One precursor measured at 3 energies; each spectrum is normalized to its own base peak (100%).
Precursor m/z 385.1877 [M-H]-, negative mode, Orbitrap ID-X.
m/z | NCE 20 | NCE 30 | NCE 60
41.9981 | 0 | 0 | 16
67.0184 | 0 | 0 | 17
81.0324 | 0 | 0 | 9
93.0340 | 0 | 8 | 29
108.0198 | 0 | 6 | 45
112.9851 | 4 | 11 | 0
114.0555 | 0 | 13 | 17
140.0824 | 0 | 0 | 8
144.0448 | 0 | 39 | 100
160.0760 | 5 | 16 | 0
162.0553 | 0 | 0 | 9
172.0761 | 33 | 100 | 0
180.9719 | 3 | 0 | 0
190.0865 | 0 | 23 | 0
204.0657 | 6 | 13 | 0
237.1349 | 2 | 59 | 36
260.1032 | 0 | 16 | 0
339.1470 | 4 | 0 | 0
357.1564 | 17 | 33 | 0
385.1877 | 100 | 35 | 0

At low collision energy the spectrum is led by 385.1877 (C20H25N4O4-); at high energy, 144.0448 (C9H6NO-) takes over.
Fragments: 357.1564 C18H21N4O4-, 237.1349 C11H17N4O2-, 204.0657 C11H10NO3-, 190.0865 C11H12NO2-, 172.0761 C11H10NO-, 160.0760 C10H10NO-, 144.0448 C9H6NO-, 108.0198 C4H2N3O-
Formula: C20H26N4O4
Smiles: CCOc1ccccc1C(=O)N1CCCC1C(=O)Nc1cnn(CCOC)c1
